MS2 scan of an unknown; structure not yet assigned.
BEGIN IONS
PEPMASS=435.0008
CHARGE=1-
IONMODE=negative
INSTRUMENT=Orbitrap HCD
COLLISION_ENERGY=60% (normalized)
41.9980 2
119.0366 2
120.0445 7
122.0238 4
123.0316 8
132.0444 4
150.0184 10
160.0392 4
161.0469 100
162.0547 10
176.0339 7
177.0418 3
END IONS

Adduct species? [M-H]-. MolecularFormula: C18H17BrN2O4S. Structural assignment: Cc1cc2c(cc1S(=O)(=O)N1CCCc3cc(Br)ccc31)NC(=O)CO2.
